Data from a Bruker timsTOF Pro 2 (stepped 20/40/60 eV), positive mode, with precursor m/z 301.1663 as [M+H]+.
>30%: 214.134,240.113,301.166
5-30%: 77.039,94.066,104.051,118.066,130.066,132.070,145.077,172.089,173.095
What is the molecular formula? C16H20N4O2
Propose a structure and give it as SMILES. Cc1c(C2CC2)nn(-c2ccccc2)c1NC(=O)NCCO
